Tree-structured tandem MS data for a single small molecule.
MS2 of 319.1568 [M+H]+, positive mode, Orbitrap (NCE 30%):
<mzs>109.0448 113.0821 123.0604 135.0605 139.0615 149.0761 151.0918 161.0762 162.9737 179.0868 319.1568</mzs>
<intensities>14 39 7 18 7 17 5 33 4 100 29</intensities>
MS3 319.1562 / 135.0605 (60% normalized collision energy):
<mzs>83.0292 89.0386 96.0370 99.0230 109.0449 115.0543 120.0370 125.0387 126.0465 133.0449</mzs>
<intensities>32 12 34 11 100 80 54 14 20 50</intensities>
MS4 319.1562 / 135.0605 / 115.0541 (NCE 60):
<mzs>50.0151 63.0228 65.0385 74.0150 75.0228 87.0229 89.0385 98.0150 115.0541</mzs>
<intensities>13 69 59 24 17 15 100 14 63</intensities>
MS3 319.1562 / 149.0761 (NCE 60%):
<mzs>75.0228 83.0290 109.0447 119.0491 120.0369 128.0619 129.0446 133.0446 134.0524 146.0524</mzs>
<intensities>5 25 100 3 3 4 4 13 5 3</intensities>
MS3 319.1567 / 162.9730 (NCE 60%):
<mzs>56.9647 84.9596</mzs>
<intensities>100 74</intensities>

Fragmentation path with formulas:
C16H20FN4O2+, minus C7H12N4O2 gives C9H8F+, minus FH gives C9H7+
C16H20FN4O2+, minus C6H10N4O2 gives C10H10F+
Formula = C16H19FN4O2
Smiles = CCn1cnnc1NC(=O)C1(c2cccc(F)c2)CCOCC1
